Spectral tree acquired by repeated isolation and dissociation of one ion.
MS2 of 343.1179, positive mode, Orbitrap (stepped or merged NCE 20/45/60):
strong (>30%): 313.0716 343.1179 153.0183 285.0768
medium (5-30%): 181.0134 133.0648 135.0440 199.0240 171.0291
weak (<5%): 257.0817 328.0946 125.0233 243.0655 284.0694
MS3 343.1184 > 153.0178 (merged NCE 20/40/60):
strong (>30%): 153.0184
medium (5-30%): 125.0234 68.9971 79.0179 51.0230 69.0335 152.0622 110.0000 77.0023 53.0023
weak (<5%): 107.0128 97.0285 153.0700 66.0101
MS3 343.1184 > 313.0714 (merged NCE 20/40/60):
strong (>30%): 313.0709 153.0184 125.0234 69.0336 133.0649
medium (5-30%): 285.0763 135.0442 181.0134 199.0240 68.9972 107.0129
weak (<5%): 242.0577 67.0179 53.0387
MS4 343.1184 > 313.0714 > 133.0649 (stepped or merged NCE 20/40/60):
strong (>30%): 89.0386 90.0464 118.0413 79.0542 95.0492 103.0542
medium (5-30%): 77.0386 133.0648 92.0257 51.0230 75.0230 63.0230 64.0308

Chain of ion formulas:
C19H19O6+ -(C2H6)-> C17H13O6+
Which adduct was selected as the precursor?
[M+H]+
Q: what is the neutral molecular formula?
C19H18O6
Anyone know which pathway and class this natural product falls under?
Shikimates and Phenylpropanoids; Flavonoids; Flavones
Please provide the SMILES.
COc1ccc(-c2cc(=O)c3c(OC)cc(OC)c(OC)c3o2)cc1
Putative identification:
6-Demethoxytangeretin
In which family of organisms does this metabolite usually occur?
Rutaceae
